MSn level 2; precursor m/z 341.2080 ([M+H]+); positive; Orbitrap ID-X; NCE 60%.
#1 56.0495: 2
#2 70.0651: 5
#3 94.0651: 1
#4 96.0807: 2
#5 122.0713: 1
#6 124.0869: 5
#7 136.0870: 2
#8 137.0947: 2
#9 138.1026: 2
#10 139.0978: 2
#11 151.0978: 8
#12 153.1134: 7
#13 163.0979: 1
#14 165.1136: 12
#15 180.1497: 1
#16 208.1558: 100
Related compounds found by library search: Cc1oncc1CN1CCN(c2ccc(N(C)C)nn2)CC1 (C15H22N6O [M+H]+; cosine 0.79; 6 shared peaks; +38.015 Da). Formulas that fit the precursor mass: C18H32N2S2 (+0.1 ppm), C18H24N6O (-1.3 ppm), C13H24F4N6 (+2.5 ppm), C16H33ClO5 (-2.7 ppm); 17 CHNOPSFCl formulas within 5 ppm. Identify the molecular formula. C18H24N6O. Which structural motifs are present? urea; benzene ring; piperazine. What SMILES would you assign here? Cc1cccc(NC(=O)N2CCN(c3cnnc(N(C)C)c3)CC2)c1.
